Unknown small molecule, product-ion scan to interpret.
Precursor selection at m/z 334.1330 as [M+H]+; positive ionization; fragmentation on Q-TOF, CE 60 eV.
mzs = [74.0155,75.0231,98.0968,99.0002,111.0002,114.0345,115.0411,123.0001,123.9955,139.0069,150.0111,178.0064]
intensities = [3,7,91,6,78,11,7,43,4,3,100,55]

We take [M+H]+, so the intact neutral weighs 334.1330 - 1.0073 = 333.1257 Da.
56 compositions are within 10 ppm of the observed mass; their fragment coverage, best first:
C17H20ClN3O2 +4.0 ppm, 98%
C16H20N3O3P +4.5 ppm, 98%
C12H17F2N5O4 +2.6 ppm, 96%
Both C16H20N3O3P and C17H20ClN3O2 rationalize the MS/MS pattern to the same extent, and the correct formula is C17H20ClN3O2 (+4.0 ppm, RDBE 9).
So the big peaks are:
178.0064 C9H5ClNO+, loss of C8H16N2O
150.0111 C8H5ClN+, loss of C9H16N2O2
115.0411 C8H5N+, loss of C9H16ClN2O2
114.0345 C8H4N+, loss of C9H17ClN2O2
111.0002 C6H4Cl+, loss of C11H17N3O2
98.0968 C6H12N+, loss of C11H9ClN2O2
75.0231 C6H3+, loss of C11H18ClN3O2
74.0155 C6H2+, loss of C11H19ClN3O2
Fragment-to-structure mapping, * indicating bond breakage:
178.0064 *c1conc1-c1ccc(Cl)cc1
111.0002 *c1ccc(Cl)cc1
75.0231 *c1ccc(*)cc1
74.0155 *c1ccc(*)cc1
Identified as CNCC1CCN(C(=O)c2conc2-c2ccc(Cl)cc2)CC1 (molecular formula C17H20ClN3O2).
